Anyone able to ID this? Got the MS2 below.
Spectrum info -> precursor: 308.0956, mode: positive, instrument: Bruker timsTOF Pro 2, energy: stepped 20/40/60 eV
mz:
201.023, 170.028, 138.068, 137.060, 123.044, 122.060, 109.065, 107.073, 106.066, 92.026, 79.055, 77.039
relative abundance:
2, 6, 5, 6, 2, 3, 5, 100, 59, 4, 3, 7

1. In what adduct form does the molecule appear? [M+H]+
2. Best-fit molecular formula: C15H17NO4S
3. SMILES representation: COc1ccc(OC)c(S(=O)(=O)Nc2ccccc2C)c1
